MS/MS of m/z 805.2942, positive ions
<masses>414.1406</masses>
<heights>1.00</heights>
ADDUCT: [2M+Na]+
NEUTRAL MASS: 391.1508
FORMULA: C20H20F3N3O2
INSTRUMENT: Bruker timsTOF Pro 2
COLLISION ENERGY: 20/40/60 eV combined
CCS: 264.3
